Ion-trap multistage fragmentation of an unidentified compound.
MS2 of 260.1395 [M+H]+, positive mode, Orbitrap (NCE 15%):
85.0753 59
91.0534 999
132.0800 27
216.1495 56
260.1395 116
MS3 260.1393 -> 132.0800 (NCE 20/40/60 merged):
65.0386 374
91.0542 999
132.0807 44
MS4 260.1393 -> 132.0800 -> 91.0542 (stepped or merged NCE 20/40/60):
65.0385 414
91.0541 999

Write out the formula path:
C14H18N3O2+ -(C5H8N2O2)-> C9H10N+ -(C2H3N)-> C7H7+
Formula	C14H17N3O2
Smiles	c1ccc(COC(=O)N2CCNCC2CC#N)cc1
